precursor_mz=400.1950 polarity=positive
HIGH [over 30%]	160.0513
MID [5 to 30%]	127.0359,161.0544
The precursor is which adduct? [M+H]+
Possible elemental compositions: C21H23F2N5O (+1.6 ppm), C13H27F2N7O3S (+3.3 ppm), C22H32Cl2FN (-4.7 ppm), C17H32Cl2FN3O2 (+5.4 ppm), C15H28F3N5O2S (-9.7 ppm); 78 CHNOPSFCl formulas within 10 ppm
MolecularFormula: C21H23F2N5O
functional_groups: amide, tertiary amine, benzene ring, piperazine, pyrazole, pyrimidine, aryl fluoride
Please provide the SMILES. CCC(c1ccc(F)cc1F)N1CCN(C(=O)c2cnn3ccc(C)nc23)CC1
Instrument: Bruker timsTOF Pro 2
Which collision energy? 40 eV
Collision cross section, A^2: 197.5
